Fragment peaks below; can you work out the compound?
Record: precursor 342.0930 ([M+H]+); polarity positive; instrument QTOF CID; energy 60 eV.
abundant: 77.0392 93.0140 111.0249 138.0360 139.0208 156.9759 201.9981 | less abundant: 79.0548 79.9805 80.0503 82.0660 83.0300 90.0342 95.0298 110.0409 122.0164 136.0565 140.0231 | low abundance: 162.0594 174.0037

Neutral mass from [M+H]+: 342.0930 - 1.0073 = 341.0857 Da.
Against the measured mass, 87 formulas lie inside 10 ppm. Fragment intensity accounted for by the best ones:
C13H14F2N5O2P +1.2 ppm, 100%
C10H15F3N5O3P -2.2 ppm, 100%
C14H16FN3O4S +3.4 ppm, 100%
Tie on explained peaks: C14H16FN3O4S vs C13H14F2N5O2P. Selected C14H16FN3O4S at +3.4 ppm, RDBE 8.
Main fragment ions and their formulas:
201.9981 C7H5FNO3S+, loss of C7H12N2O
156.9759 C6H2FO2S+, loss of C8H15N3O2
138.0360 C7H5FNO+, loss of C7H12N2O3S
110.0409 C6H5FN+, loss of C8H12N2O4S
95.0298 C6H4F+, loss of C8H13N3O4S
93.0140 C6H2F+, loss of C8H15N3O4S
82.0660 C5H8N+, loss of C9H9FN2O4S
Fragment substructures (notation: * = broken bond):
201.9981 *C(=O)c1ccc(S(N)(=O)=O)c(F)c1
156.9759 *c1ccc(S(*)(=O)=O)c(F)c1
95.0298 *c1ccc(*)c(F)c1
93.0140 *c1ccc(*)c(F)c1
The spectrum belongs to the C14H16FN3O4S compound NS(=O)(=O)c1ccc(C(=O)N2C3CCC2CC(=O)NC3)cc1F.
